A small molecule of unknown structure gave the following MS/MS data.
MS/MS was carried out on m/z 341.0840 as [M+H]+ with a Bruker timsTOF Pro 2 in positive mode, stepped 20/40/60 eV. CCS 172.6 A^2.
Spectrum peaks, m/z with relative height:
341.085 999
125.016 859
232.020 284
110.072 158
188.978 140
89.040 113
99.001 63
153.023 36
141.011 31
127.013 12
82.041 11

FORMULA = C14H17ClN4O2S
SMILES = Cc1cccc(Cl)c1S(=O)(=O)NCCn1cnnc1C1CC1
